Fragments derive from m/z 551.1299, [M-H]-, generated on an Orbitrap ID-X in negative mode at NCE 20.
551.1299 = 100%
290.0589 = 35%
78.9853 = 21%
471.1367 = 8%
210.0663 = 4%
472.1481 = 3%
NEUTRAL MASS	552.1391
FORMULA	C26H22F2N6O4S
FRAGMENTS	471.1367 C25H17F2N6O2-; 78.9853 CH3O2S-
SMILES	Cc1cc2cc(C(=O)c3cnn(-c4cnc(Oc5c(F)cccc5F)cc4C)c3N)[nH]c2cc1NS(C)(=O)=O
